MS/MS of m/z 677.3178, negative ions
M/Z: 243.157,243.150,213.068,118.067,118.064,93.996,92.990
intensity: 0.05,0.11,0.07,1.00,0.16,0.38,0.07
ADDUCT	[2M-H]-
FORMULA	C16H25N3O3S
FRAGMENTS	118.067 C8H8N-; 93.996 CH4NO2S-; 92.990 CH3NO2S-
SMILES	CNS(=O)(=O)Cc1ccc(CNC(=O)NC2CCCCC2)cc1
INSTRUMENT	Bruker timsTOF Pro 2
COLLISION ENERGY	60 eV
CCS	249.7
